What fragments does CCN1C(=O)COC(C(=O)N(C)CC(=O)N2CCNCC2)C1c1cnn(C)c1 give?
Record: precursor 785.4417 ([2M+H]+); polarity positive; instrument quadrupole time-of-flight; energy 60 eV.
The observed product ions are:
(320.1710, 2); (236.1035, 100); (234.0878, 3); (208.1083, 6); (184.1086, 10); (158.1296, 17); (109.0769, 2); (95.0616, 3)
Collision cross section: 282.0
